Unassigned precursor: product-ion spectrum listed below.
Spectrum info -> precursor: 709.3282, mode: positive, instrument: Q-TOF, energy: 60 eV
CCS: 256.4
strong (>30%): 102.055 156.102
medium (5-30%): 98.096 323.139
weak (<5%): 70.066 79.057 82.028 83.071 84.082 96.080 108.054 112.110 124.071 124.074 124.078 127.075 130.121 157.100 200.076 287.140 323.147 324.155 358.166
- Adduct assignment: [2M+H]+
- What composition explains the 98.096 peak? C6H12N+
- Write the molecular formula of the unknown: C17H26N2O4S
- Identify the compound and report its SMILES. CCS(=O)(=O)c1ccc(CNC(=O)N2CCCC(OC)CC2)cc1
